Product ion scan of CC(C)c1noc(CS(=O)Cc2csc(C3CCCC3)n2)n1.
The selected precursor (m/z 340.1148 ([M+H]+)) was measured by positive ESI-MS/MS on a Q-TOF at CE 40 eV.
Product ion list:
* 70.9951 ... 121
* 96.0811 ... 83
* 98.0063 ... 36
* 132.0812 ... 20
* 134.0967 ... 26
* 166.0693 ... 783
* 167.0770 ... 1000
* 168.0647 ... 44
* 169.0731 ... 57
